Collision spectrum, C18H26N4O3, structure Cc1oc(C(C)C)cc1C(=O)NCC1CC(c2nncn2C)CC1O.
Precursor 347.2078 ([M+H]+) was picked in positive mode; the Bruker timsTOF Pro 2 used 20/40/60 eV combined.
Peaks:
(151.0764 1000) (C9H11O2+)
(162.1034 189) (C9H12N3+)
(179.1303 88) (C9H15N4+)
(180.1157 76)
(205.1094 40) (C10H13N4O+)
(329.1979 301) (C18H25N4O2+)
(347.2095 988) (C18H27N4O3+)
